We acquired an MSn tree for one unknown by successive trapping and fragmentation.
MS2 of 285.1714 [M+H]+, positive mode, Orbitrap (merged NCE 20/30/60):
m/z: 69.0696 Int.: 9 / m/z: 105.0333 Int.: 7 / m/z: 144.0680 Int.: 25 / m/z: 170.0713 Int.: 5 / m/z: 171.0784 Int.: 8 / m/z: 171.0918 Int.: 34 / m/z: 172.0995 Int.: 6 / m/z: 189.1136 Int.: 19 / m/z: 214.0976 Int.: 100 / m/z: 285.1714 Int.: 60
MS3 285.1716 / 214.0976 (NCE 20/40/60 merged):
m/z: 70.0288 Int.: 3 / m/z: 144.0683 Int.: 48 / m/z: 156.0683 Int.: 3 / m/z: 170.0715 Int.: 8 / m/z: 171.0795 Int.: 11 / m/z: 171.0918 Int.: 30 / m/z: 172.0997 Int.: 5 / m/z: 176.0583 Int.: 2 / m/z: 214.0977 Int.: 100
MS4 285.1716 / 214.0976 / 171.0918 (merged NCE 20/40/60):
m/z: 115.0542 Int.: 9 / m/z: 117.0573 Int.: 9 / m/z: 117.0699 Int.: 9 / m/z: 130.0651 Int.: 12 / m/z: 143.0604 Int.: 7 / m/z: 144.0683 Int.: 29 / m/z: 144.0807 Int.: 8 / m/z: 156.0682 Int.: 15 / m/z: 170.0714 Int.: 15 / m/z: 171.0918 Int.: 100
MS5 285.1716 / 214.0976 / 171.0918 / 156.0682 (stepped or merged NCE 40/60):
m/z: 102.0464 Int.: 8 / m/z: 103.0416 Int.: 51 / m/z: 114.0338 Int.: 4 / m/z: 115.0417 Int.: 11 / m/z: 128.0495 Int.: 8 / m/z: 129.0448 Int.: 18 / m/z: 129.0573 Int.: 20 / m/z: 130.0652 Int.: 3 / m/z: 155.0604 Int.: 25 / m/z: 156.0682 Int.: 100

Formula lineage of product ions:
C16H21N4O+, minus C4H9N gives C12H12N3O+, minus CHNO gives C11H11N2+, minus CH3 gives C10H8N2+
Q: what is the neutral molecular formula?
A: C16H20N4O
Q: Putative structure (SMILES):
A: CC(NC(=O)N1CCCC1)c1ccc(-n2ccnc2)cc1
